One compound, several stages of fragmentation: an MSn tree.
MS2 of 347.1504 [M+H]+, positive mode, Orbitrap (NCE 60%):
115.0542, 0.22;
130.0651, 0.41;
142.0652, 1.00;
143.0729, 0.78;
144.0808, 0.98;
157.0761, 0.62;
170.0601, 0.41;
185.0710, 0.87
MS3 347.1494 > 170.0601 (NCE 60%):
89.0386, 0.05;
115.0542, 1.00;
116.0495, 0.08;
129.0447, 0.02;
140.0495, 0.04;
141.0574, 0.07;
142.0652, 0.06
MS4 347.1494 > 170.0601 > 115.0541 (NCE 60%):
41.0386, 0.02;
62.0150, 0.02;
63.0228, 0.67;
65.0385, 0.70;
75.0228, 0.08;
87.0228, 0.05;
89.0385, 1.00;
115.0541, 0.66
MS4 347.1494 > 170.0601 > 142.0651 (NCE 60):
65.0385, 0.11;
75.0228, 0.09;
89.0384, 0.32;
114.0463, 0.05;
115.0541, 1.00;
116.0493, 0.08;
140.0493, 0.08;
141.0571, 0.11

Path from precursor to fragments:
C20H19N4O2+ -(C9H11N3O)-> C11H8NO+ -(C2HNO)-> C9H7+
C20H19N4O2+ -(C9H11N3O)-> C11H8NO+ -(CO)-> C10H8N+
Q: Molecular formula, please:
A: C20H18N4O2
Q: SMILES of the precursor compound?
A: CC(=O)Nc1ccc(C=NNC(=O)c2cc3ccccc3nc2C)cc1
